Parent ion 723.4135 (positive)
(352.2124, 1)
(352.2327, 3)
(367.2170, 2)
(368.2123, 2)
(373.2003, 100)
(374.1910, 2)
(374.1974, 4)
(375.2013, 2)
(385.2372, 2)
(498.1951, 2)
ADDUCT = [2M+Na]+
FORMULA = C21H26N4O
FRAGMENTS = 373.2003 C21H26N4NaO+
INSTRUMENT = Bruker timsTOF Pro 2
COLLISION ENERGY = 20/40/60 eV combined
CCS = 260.9
